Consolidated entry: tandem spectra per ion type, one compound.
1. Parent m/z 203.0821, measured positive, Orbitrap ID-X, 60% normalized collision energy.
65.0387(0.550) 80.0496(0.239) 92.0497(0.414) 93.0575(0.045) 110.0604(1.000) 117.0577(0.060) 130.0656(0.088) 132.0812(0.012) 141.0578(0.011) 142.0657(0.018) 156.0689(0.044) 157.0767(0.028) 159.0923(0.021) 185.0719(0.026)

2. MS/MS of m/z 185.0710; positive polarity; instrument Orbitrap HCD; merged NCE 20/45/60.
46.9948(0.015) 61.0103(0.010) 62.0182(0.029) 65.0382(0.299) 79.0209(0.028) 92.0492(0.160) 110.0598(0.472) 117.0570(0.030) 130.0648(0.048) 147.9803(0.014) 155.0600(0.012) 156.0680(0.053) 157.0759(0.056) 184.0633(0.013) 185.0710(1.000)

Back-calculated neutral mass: 202.0748 from 203.0821 as [M+H]+, 202.0743 from 185.0710 as [M+H-H2O]+.
Neutral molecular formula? C11H10N2O2. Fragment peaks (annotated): from the [M+H-H2O]+ precursor, 157.0759 C10H9N2+; 156.0680 C10H8N2+; 110.0598 C6H8NO+; 92.0492 C6H6N+; 65.0382 C5H5+. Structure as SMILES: c1ccc(C(=O)O)n1Cc1ccccn1.
